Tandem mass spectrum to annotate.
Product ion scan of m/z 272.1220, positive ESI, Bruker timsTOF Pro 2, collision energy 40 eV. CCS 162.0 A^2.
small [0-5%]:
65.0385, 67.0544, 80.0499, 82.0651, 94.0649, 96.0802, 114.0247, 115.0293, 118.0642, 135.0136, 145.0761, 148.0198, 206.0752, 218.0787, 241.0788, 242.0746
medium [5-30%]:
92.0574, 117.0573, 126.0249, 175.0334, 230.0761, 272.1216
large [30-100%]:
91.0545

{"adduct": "[M+H-H2O]+", "fragments": "230.0761 C12H12N3S+, 206.0752 C10H12N3S+, 175.0334 C9H7N2S+, 126.0249 C5H6N2S+, 91.0545 C7H7+", "formula": "C15H19N3OS", "rdbe": "8", "groups": "alcohol; aniline nitrogen; benzene ring", "smiles": "CN(CC(O)C1CC1)c1nnc(Cc2ccccc2)s1"}
